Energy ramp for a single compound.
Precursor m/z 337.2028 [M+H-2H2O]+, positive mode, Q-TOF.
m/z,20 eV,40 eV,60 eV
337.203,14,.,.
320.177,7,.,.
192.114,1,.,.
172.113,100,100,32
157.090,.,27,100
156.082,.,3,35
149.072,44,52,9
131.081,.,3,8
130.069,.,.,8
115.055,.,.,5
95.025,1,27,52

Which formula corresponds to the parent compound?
C20H28N4O3
Inferred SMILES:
Cc1ccc(-c2noc(CCC(=O)N(C)C(C)C(=O)NC(C)(C)C)n2)cc1
